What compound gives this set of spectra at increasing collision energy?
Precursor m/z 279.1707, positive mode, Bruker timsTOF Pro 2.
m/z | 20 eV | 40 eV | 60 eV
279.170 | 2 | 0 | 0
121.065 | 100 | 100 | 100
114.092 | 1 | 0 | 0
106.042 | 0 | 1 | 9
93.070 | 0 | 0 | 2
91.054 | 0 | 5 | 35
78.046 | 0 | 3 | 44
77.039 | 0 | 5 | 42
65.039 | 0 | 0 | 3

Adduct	[M+H]+
Fragments	121.065 C8H9O+; 91.054 C7H7+; 78.046 C6H6+; 77.039 C6H5+
Formula	C15H22N2O3
Smiles	c1cc(CN2CCCC2(COC)C(N)=O)ccc1OC
